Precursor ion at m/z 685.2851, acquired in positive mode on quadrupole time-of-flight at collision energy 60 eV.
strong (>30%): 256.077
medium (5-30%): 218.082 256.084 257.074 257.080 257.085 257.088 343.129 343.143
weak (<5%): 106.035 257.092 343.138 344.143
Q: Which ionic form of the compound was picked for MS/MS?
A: [2M+H]+
Q: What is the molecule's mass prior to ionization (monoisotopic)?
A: 342.1380
Q: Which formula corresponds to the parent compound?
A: C19H19FN2O3
Q: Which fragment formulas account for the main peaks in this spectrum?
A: 256.077 C15H11FNO2+
Q: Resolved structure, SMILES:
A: Cc1c(F)cccc1NC(=O)c1ccc(C(=O)N2CCOCC2)cc1
